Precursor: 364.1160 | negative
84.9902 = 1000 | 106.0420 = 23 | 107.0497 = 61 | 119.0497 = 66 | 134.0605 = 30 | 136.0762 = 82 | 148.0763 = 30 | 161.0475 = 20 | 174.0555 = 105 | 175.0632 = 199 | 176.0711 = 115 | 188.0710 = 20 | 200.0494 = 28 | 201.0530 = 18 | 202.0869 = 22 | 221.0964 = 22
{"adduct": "[M-H]-", "formula": "C19H18F3NO3", "fragments": "176.0711 C10H10NO2-, 175.0632 C10H9NO2-, 174.0555 C10H8NO2-, 148.0763 C9H10NO-, 136.0762 C8H10NO-, 119.0497 C8H7O-, 107.0497 C7H7O-, 84.9902 CF3O-", "smiles": "CN(Cc1cccc(O)c1)C(=O)C1CC1c1ccccc1OC(F)(F)F", "instrument": "Orbitrap ID-X", "collision_energy": "NCE 45%"}
